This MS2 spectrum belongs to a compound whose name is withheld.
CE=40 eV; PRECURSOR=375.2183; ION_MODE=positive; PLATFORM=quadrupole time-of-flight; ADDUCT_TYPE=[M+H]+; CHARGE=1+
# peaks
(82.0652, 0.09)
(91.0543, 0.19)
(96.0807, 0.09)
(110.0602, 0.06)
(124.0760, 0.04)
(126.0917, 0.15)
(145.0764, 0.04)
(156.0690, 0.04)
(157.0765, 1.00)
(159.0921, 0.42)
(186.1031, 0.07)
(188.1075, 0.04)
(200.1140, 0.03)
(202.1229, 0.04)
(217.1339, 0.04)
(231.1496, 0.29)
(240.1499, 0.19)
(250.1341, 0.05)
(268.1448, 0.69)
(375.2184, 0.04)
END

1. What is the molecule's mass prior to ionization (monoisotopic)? 374.2107
2. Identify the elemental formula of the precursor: C23H27N4O+
3. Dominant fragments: 268.1448 C16H18N3O+; 240.1499 C15H18N3+; 231.1496 C14H19N2O+; 159.0921 C10H11N2+; 157.0765 C10H9N2+; 126.0917 C7H12NO+; 91.0543 C7H7+; 82.0652 C5H8N+
4. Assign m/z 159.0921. C10H11N2+
5. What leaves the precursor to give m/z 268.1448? C7H9N
6. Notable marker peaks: 91.0543 = benzyl/tropylium
7. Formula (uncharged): C23H26N4O
8. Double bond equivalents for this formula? 13
9. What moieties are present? amide; tertiary amine; benzene ring; piperidine
10. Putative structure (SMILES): Cc1nc2ccccc2nc1CN1CCC(C(=O)NCc2ccccc2)CC1
